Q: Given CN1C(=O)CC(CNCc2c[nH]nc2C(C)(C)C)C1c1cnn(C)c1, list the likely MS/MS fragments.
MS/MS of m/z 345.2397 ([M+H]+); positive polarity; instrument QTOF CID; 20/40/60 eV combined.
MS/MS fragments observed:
INTENSE (above 30% of base peak) | 137.109 [C8H13N2+] / 122.085 [C7H10N2+]
MODERATE (5-30%) | 121.075 [C7H9N2+] / 95.060 [C5H7N2+] / 139.042 / 96.078
FAINT (below 5%) | 109.076 [C6H9N2+] / 161.073 / 110.095 / 80.049 [C5H6N+] / 180.114 [C9H14N3O+] / 174.127 / 345.238 [C18H29N6O+]
CCS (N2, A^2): 190.5
